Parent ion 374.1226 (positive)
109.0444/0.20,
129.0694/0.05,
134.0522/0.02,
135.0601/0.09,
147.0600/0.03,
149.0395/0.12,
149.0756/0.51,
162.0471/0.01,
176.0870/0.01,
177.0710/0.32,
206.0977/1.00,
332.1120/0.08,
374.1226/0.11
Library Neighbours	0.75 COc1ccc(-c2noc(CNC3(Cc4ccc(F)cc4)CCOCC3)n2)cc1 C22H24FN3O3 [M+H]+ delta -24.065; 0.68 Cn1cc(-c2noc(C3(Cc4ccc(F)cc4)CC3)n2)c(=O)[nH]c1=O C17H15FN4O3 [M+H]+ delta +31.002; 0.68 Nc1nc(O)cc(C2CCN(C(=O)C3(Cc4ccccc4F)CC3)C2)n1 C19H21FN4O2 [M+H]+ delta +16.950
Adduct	[M+H]+
Formula	C20H20FNO3S
Fragments	206.0977 C12H13FNO+; 177.0710 C11H10FO+; 149.0756 C10H10F+
Groups	ester, ketone, tertiary amine, benzene ring, thiophene, aryl fluoride
Smiles	CC(=O)Oc1cc2c(s1)CCN(C(C(=O)C1CC1)c1ccccc1F)C2
Name	Prasugrel
Instrument	Orbitrap ID-X
Collision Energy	merged NCE 20/30/60
